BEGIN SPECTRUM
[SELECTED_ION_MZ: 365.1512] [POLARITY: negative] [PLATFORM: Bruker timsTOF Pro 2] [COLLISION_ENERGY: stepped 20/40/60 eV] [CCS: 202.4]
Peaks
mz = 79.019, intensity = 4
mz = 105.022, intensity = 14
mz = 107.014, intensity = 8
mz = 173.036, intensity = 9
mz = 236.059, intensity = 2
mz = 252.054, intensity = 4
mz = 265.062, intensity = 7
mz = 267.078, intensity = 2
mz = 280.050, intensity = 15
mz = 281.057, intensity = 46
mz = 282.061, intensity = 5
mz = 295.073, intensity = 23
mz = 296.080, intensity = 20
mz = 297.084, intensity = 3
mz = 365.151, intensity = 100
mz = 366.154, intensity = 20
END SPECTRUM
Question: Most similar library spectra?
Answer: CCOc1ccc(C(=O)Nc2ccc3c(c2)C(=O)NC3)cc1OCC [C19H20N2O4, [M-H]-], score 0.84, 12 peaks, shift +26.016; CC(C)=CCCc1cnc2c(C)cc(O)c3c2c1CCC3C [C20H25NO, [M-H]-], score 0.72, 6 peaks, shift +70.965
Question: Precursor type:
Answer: [M-H]-
Question: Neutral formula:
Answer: C21H22N2O4
Question: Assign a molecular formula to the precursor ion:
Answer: C21H21N2O4-
Question: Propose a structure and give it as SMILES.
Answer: COc1cc(C(=O)Nc2ccc3c(c2)C(=O)NC3)ccc1OC1CCCC1
